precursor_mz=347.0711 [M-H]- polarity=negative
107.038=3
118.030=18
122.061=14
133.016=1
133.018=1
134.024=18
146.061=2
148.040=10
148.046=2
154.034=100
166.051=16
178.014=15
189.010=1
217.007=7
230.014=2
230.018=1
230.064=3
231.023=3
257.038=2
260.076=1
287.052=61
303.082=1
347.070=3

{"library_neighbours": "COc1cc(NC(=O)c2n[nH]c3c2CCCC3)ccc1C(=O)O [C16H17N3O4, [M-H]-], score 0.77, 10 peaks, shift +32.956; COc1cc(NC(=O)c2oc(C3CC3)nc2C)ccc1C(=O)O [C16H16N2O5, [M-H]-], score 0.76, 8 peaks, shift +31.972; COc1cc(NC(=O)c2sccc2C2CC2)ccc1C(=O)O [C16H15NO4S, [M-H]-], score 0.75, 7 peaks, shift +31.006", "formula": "C16H16N2O5S", "smiles": "COc1cc(NC(=O)c2csc(C3CCCO3)n2)ccc1C(=O)O", "instrument": "Bruker timsTOF Pro 2", "collision_energy": "40 eV", "ccs": "188.6"}
